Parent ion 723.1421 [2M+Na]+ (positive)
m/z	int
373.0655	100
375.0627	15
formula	C16H18N2O3S2
instrument	Bruker timsTOF Pro 2
collision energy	20/40/60 eV combined
ccs	252.2
